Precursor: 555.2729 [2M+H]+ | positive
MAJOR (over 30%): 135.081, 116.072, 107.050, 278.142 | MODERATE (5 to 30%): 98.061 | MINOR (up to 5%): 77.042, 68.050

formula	C15H19NO4
diagnostic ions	107.050 = hydroxybenzyl
groups	carboxylic acid, amide, benzene ring, pyrrolidine
smiles	CCOc1ccc(CC(=O)N2CCC(C(=O)O)C2)cc1
instrument	Bruker timsTOF Pro 2
collision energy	60 eV
ccs	229.6
